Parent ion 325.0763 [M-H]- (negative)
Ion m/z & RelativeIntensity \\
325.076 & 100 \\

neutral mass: 326.0837
formula: C16H14N4O2S
instrument: Orbitrap ID-X
collision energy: 20% (normalized)
